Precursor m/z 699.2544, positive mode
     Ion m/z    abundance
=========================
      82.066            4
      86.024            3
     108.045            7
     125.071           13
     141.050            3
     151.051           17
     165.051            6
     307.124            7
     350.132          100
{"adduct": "[2M+H]+", "formula": "C17H17F2N3O3", "smiles": "Cn1cc(C(N)=O)cc1C(=O)N1CC(O)CC1c1ccc(F)c(F)c1", "instrument": "Bruker timsTOF Pro 2", "collision_energy": "20/40/60 eV combined", "ccs": "244.8"}
